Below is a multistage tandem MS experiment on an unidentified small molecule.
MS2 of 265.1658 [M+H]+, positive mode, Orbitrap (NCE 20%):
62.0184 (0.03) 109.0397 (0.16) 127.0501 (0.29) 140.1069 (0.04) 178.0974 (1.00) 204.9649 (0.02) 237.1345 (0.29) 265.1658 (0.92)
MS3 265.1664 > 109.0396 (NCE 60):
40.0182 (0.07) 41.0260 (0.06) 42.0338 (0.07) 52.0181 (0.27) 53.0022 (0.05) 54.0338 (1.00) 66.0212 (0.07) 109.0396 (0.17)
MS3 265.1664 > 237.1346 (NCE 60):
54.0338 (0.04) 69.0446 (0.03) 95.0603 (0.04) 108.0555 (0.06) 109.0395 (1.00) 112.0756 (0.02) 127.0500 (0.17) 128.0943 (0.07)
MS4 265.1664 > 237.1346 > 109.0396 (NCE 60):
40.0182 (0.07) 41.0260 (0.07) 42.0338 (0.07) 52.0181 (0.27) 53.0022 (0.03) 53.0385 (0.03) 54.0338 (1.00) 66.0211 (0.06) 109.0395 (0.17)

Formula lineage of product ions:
C13H21N4O2+ -(C8H16N2O)-> C5H5N2O+
C13H21N4O2+ -(C2H4)-> C11H17N4O2+ -(C6H12N2O)-> C5H5N2O+
Question: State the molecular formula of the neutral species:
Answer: C13H20N4O2
Question: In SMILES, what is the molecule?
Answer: Cn1ccc(C(=O)N2CCC(N3CCOCC3)C2)n1
